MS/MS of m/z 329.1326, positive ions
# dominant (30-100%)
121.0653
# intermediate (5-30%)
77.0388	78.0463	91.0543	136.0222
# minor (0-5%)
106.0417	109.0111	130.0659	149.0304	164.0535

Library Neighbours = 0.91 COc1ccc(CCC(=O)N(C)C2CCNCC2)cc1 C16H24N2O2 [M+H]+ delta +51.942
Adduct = [M+H]+
Neutral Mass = 328.1245
Candidate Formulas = C13H23F2O5P (+0.6 ppm), C18H20N2O2S (+2.4 ppm), C10H16N8O5 (+2.9 ppm), C10H17ClN10O (-6.7 ppm), C15H16N6O3 (-9.3 ppm); 61 CHNOPSFCl formulas within 10 ppm
Formula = C18H20N2O2S
Smiles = COc1ccc(CNC(=O)CN2CCSc3ccccc32)cc1
Instrument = Bruker timsTOF Pro 2
Collision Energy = 60 eV
Ccs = 183.6
